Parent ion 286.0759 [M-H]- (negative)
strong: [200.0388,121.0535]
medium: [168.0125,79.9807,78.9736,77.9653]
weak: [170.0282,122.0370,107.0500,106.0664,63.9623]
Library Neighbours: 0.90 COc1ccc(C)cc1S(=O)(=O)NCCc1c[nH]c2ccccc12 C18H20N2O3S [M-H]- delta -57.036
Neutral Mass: 287.0827
Formula: C12H17NO5S
Precursor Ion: C12H16NO5S-
Fragments: 200.0388 C8H10NO3S-; 168.0125 C7H6NO2S-; 79.9807 H2NO2S-; 78.9736 HNO2S-; 77.9653 NO2S-
Groups: carboxylic acid; methoxy; sulfonamide; benzene ring
Smiles: COc1ccc(C)cc1S(=O)(=O)NCCCC(=O)O
Instrument: Bruker timsTOF Pro 2
Collision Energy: 40 eV
Ccs: 163.0
